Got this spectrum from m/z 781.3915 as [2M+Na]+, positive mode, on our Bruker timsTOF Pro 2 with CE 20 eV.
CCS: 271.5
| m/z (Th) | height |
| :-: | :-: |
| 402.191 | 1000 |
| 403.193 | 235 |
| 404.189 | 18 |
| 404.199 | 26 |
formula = C21H25N5O2
fragments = 402.191 C21H25N5NaO2+
